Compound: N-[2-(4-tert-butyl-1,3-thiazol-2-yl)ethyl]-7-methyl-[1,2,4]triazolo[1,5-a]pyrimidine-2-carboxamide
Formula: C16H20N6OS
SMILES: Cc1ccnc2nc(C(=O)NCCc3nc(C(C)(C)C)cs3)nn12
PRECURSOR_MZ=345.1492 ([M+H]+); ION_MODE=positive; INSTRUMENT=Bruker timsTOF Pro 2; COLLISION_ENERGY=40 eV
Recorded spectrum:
112.022 (2, C5H6NS+), 152.053 (3, C8H10NS+), 153.062 (10, C8H11NS+), 161.046 (6, C7H5N4O+), 168.085 (100, C9H14NS+), 178.073 (3, C7H8N5O+), 211.091 (4, C10H15N2OS+)
Ion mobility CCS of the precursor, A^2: 183.0
